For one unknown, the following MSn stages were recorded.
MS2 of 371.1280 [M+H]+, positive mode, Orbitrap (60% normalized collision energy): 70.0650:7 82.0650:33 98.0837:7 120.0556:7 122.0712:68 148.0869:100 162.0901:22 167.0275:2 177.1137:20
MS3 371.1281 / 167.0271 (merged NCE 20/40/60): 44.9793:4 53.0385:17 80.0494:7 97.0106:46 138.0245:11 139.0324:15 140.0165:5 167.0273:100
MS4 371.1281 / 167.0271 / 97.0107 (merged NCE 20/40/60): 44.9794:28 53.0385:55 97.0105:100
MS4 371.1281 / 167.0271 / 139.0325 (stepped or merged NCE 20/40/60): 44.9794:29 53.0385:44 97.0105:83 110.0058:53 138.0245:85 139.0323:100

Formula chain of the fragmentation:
C17H19N6O2S+, minus C10H12N4O gives C7H7N2OS+, minus CO gives C6H7N2S+
{"formula": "C17H18N6O2S", "smiles": "c1(-c2ccco2)csc(NC(=O)CN2CCN(c3cnccn3)CC2)n1"}
